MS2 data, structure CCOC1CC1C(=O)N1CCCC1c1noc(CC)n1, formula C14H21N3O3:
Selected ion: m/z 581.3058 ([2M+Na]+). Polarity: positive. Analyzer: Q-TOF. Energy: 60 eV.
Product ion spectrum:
(85.028) 1000 <C4H5O2+>
(182.117) 468 <C10H16NO2+>
(70.066) 416 <C4H8N+>
(108.080) 256 <C7H10N+>
(121.037) 98 <C4H6N2NaO+>
(204.101) 89
(154.089) 87
(220.085) 84 <C12H11N3Na+>
(192.139) 63
Collision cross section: 245.1
